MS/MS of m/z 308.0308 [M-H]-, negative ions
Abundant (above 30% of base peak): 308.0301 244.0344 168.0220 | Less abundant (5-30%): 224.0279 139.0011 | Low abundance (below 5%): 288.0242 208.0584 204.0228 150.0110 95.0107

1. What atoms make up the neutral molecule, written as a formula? C12H11ClF3NO3
2. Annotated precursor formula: C12H10ClF3NO3-
3. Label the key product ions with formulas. 244.0344 C11H9ClF2NO-, 224.0279 C11H8ClFNO-, 168.0220 C8H7ClNO-, 139.0011 C4H2F3O2-, 95.0107 C3H2F3-
4. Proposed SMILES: Clc1c(C)cccc1C(=O)NC(CC(=O)O)C(F)(F)F
5. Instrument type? Bruker timsTOF Pro 2
6. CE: stepped 20/40/60 eV
7. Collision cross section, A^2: 238.9
